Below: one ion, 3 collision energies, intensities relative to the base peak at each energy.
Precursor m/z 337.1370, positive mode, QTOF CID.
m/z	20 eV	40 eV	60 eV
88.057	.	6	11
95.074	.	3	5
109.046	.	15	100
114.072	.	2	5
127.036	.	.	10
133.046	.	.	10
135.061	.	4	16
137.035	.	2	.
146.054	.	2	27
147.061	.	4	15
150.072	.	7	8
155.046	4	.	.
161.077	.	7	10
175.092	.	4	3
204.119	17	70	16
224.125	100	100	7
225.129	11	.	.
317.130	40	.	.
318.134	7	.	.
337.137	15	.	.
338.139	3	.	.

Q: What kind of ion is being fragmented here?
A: [M+H]+
Q: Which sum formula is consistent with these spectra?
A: C17H18F2N2O3
Q: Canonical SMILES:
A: O=C(O)c1coc(CN2CCC(C(F)c3ccccc3F)CC2)n1
